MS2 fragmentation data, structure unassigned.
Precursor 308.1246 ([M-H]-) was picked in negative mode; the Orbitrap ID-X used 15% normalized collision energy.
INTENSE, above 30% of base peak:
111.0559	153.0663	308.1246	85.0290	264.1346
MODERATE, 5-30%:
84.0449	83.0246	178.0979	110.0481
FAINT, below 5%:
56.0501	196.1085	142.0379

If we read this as [M-H]-, the neutral should be 308.1246 + 1.0073 = 309.1319 Da.
13 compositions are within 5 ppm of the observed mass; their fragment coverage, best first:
C12H21F2N3O2S -1.2 ppm, 100%
C14H19N3O5 -1.9 ppm, 100%
C9H20ClN7O3 +0.8 ppm, 88%
C15H20FN3OS +2.5 ppm, 46%
Tie-break: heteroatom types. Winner C14H19N3O5 (-1.9 ppm, RDBE 7); runner-up C12H21F2N3O2S needs more element kinds.
Key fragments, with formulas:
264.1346 C13H18N3O3-, loss of carbon dioxide (CO2)
178.0979 C9H12N3O-, loss of C5H6O4
153.0663 C7H9N2O2-, loss of C7H9NO3
111.0559 C5H7N2O-, loss of C9H11NO4
85.0290 C4H5O2-, loss of C10H13N3O3
84.0449 C4H6NO-, loss of C10H12N2O4
83.0246 C3H3N2O-, loss of C11H15NO4
Each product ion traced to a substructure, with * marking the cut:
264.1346 *C1(C(=O)N2CCOC(c3noc(C(C)C)n3)C2)CC1
111.0559 *c1noc(C(C)C)n1
85.0290 *C1(C(=O)O)CC1
84.0449 *C1CN(*)CCO1
What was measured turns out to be CC(C)c1nc(C2CN(C(=O)C3(C(=O)O)CC3)CCO2)no1, i.e. C14H19N3O5.
